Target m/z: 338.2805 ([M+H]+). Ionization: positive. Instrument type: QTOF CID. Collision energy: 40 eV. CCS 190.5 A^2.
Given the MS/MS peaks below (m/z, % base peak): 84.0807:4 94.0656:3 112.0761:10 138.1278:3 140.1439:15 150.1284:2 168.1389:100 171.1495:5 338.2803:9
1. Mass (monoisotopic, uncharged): 337.2729
2. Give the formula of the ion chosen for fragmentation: C19H36N3O2+
3. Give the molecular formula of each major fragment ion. 168.1389 C10H18NO+, 140.1439 C9H18N+, 112.0761 C6H10NO+
4. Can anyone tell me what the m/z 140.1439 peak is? C9H18N+
5. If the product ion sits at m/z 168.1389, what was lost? C9H18N2O
6. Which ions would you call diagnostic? 84.0807 = tetrahydropyridinium (piperidine type)
7. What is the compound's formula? C19H35N3O2
8. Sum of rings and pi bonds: 4
9. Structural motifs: amide, alcohol, tertiary amine, piperidine, piperazine
10. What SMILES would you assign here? CC(C)CN1CCC(C(=O)N2CCN(C3CCCC3O)CC2)CC1
